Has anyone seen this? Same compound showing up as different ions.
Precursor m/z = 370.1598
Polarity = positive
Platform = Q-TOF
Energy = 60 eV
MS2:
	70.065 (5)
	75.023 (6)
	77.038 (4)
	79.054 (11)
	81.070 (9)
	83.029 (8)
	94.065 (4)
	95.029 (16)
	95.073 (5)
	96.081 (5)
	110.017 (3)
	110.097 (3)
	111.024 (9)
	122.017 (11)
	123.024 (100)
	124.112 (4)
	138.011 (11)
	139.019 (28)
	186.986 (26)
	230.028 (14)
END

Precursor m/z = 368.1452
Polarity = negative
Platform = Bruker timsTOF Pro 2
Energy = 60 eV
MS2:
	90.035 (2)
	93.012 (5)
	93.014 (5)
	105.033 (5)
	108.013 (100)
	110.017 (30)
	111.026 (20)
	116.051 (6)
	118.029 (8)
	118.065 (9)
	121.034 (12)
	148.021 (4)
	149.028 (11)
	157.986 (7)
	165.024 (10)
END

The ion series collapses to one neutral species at 369.1525 from 370.1598 as [M+H]+, 369.1525 from 368.1452 as [M-H]-.
- Deduce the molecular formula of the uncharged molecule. C17H24FN3O3S
- Label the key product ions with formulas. from the [M-H]- precursor, 118.065 C8H8N-, 118.029 C7H4NO-, 108.013 C2H6NO2S-, 105.033 C7H5O-, 93.014 C6H2F-
- Top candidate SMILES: CCNS(=O)(=O)c1ccc(F)c(C(=O)N2CCC23CCN(C)CC3)c1
